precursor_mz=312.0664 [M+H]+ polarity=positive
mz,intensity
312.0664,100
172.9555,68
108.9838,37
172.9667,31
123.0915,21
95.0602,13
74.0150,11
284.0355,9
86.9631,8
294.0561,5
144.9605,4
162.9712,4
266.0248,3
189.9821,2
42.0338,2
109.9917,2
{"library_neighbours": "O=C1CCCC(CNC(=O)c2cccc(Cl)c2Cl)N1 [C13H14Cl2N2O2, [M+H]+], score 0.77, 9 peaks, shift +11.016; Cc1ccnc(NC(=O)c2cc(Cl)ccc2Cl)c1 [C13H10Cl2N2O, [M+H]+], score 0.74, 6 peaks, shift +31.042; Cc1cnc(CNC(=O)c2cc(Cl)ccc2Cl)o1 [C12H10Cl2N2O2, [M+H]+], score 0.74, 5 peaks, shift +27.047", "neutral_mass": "311.0592", "formula": "C14H15Cl2N3O", "precursor_ion": "C14H16Cl2N3O+", "fragments": "172.9555 C7H3Cl2O+; 123.0915 C7H11N2+; 108.9838 C6H2Cl+", "rdbe": "8", "groups": "amide, benzene ring, pyrazole, aryl chloride", "smiles": "CCn1nc(C)c(NC(=O)c2c(Cl)cccc2Cl)c1C", "instrument": "Orbitrap ID-X, MSn scans merged into one pseudo-MS2", "collision_energy": "stepped or merged NCE 20/40/45/60"}
